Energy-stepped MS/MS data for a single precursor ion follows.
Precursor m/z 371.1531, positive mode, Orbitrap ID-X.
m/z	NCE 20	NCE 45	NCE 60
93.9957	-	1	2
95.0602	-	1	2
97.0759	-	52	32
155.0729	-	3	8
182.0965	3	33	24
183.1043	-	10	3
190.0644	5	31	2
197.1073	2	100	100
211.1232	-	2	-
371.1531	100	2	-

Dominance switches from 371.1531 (C19H23N4O2S+) to 197.1073 (C13H13N2+) across the collision energy range.
Adduct: [M+H]+
Fragments: 197.1073 C13H13N2+, 190.0644 C6H12N3O2S+, 183.1043 C13H13N+, 182.0965 C13H12N+, 97.0759 C5H9N2+
Formula: C19H22N4O2S
Smiles: Cc1cnn(C)c1S(=O)(=O)N(C)C(C)c1cccc(-c2ccncc2)c1
